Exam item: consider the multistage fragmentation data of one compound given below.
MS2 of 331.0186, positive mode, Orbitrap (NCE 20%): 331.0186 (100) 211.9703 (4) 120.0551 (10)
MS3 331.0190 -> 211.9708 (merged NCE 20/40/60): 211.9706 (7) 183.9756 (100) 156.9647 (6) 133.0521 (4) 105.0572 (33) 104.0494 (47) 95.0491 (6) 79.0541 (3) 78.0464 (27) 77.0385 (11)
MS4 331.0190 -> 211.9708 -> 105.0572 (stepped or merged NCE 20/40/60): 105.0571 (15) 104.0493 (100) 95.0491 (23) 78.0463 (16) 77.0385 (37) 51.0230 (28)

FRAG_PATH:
C14H12BrN4O+ -(C6H5N3)-> C8H7BrNO+ -(CBrO)-> C7H7N+
Adduct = [M+H]+
Formula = C14H11BrN4O
Smiles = Cc1ccc(NC(=O)c2ccc3nccn3n2)c(Br)c1
